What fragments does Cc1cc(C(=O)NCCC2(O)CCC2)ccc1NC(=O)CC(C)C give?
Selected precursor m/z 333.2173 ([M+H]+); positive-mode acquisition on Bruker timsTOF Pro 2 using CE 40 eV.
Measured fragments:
major (30-100%) | 134.061 218.119
moderate (5-30%) | 108.081 192.139
minor (0-5%) | 235.144 135.045 106.066 81.070 79.055
